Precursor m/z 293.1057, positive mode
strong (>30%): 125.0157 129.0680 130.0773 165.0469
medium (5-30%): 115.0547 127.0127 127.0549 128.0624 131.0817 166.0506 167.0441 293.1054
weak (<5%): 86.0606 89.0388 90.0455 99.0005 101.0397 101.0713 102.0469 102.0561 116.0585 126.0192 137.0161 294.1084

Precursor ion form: [M+H]+. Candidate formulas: C10H14F2N4O4 (+0.4 ppm), C15H17ClN2O2 (+1.9 ppm), C13H16N4O2S (-3.3 ppm), C12H21ClN2O2S (-9.6 ppm); 42 CHNOPSFCl formulas within 10 ppm. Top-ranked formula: C15H17ClN2O2. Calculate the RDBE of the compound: 8. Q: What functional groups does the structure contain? imide; urea; benzene ring; aryl chloride. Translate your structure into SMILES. C1(=O)N(C)C(C)C(=O)N1C1CC(c2ccc(Cl)cc2)C1. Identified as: (5S)-1,5-dimethyl-3-[(1r,3r)-3-(4-chlorophenyl)cyclobutyl]imidazolidine-2,4-dione. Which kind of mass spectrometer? Bruker timsTOF Pro 2. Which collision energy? stepped 20/40/60 eV. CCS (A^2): 173.0.
